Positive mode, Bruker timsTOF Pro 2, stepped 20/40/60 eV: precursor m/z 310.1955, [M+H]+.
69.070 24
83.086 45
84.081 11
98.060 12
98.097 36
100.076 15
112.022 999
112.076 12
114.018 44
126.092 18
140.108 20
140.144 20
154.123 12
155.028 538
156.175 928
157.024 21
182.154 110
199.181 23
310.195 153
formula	C16H27N3OS
smiles	CC(C)CC1(C)CCN(C(=O)NC(C)c2nccs2)CC1
